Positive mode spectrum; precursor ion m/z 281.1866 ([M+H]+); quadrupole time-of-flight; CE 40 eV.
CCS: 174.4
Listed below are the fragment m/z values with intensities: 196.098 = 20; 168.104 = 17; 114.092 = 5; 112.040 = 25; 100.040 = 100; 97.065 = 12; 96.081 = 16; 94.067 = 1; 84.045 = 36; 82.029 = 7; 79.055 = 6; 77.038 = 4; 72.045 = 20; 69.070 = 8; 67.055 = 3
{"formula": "C15H24N2O3", "smiles": "O=C(CCC(=O)N1CC(O)(C2CC2)C1)NC1CCCC1"}
